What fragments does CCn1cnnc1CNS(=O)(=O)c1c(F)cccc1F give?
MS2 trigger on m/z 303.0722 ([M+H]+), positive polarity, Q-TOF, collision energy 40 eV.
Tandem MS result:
{70.040, 0.319},{82.040, 0.444},{83.061, 0.072},{97.052, 0.569},{98.072, 0.231},{101.020, 0.023},{110.072, 1.000},{113.020, 0.228},{125.083, 0.203},{126.091, 0.054},{129.016, 0.344},{141.026, 0.071},{160.988, 0.038},{176.983, 0.762},{178.979, 0.021}
